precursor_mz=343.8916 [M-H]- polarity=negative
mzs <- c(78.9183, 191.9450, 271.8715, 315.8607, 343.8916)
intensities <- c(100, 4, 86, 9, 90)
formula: C11H9Br2NO2
fragments: 315.8607 C9H4Br2NO2-; 271.8715 C8H4Br2N-; 78.9183 Br-
smiles: CCOC(=O)c1cc2c(Br)cc(Br)cc2[nH]1
name: ethyl 4,6-dibromo-1H-indole-2-carboxylate
instrument: Orbitrap ID-X
collision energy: merged NCE 20/45/60
